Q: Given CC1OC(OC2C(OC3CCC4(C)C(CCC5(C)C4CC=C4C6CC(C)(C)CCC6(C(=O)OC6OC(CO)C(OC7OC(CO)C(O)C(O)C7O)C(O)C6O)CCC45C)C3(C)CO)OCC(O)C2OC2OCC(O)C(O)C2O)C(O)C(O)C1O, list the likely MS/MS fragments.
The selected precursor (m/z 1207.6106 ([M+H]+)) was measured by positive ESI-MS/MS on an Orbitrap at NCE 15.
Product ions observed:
dominant [above 30% of base peak] | 273.097	279.108	295.102	309.118	437.341	455.352
intermediate [5-30%] | 111.044	115.039	129.054	225.076	243.087	441.162
